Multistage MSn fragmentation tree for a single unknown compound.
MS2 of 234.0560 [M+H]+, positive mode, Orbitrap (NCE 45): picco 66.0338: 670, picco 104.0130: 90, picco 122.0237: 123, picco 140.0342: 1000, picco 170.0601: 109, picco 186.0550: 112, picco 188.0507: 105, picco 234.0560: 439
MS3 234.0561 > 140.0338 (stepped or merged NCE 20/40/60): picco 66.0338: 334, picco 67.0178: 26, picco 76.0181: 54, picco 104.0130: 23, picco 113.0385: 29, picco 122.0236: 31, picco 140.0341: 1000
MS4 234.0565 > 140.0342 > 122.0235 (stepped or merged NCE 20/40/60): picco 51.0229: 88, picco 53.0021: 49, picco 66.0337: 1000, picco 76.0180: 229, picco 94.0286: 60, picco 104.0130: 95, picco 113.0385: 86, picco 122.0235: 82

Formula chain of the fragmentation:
C12H9FNO3+ -(C6H3F)-> C6H6NO3+ -(H2O)-> C6H4NO2+
Formula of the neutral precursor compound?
C12H8FNO3
Structure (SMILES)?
O=C(O)c1ccnc(Oc2ccccc2F)c1
